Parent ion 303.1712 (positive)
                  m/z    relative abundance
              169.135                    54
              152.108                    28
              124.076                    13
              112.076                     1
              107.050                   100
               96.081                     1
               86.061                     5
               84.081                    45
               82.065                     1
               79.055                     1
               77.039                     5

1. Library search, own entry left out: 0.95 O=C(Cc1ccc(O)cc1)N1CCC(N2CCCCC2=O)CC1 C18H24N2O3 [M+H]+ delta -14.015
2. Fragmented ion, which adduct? [M+H]+
3. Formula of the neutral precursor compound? C17H22N2O3
4. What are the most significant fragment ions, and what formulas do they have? 169.135 C9H17N2O+, 152.108 C9H14NO+, 124.076 C7H10NO+, 107.050 C7H7O+, 84.081 C5H10N+
5. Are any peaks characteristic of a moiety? 107.050 = hydroxybenzyl, 84.081 = tetrahydropyridinium (piperidine type), 77.039 = phenyl
6. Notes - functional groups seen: amide; lactam; phenol; benzene ring; piperidine
7. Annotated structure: N1(C(=O)Cc2ccc(O)cc2)CCC(N2CCCC2=O)CC1
8. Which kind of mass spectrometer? Bruker timsTOF Pro 2
9. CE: 40 eV
10. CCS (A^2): 171.5
